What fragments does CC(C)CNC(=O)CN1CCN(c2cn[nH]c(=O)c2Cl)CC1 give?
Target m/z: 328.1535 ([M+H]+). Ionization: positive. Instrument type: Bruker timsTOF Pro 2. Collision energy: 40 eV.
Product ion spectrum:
strong (>30%): 184.0279 [C7H7ClN3O+] 192.1012 227.0701 [C9H12ClN4O+]
medium (5-30%): 70.0655 [C4H8N+] 98.0842 [C5H10N2+] 155.9967 [C5H3ClN3O+] 191.0932 [C9H11N4O+] 212.0462
CCS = 186.3
